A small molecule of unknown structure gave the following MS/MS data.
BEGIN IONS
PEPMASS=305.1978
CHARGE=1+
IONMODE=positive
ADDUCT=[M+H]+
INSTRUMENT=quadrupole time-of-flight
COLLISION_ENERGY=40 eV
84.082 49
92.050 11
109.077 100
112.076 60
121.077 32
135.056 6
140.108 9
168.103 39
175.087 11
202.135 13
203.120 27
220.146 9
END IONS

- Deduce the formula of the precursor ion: C16H25N4O2+
- Exercise: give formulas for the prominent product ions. 168.103 C9H14NO2+; 121.077 C7H9N2+; 112.076 C6H10NO+; 109.077 C6H9N2+; 84.082 C5H10N+
- What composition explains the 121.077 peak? C7H9N2+
- What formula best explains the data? C16H24N4O2
- Can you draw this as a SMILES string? C1(C(=O)Nc2cccc(C)n2)CCCN(C(=O)C(C)CN)C1
